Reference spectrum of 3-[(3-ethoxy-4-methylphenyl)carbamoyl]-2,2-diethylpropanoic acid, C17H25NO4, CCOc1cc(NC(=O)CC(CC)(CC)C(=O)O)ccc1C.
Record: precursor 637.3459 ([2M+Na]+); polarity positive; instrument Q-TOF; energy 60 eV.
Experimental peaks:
strong (>30%): 179.0681 [C8H12NaO3+]
medium (5-30%): 85.1040 174.0901 [C9H13NNaO+] 185.0789 262.1755
CCS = 249.6
